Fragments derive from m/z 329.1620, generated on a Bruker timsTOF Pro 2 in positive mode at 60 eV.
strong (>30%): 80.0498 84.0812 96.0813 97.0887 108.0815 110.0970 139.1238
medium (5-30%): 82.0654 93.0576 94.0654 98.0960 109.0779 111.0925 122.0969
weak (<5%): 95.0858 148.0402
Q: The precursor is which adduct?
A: [M+H]+
Q: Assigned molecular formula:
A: C17H20N4O3
Q: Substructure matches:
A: secondary amine; tertiary amine; benzene ring; pyrrolidine
Q: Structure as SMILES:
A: c1cc2c(cc1-c1noc(CN3CCCC34CCNC4)n1)OCO2
Q: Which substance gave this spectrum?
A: 1-{[3-(1,3-dioxaindan-5-yl)-1,2,4-oxadiazol-5-yl]methyl}-1,7-diazaspiro[4.4]nonane
